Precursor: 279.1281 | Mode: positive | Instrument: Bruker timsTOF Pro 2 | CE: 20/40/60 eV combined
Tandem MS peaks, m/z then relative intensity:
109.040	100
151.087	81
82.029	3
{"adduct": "[M+H]+", "neutral_mass": "278.1201", "formula": "C13H18N4OS", "groups": "amide, pyrazole, thiazole", "smiles": "Cc1nn(C(C)C)cc1C(=O)N(C)Cc1nccs1"}
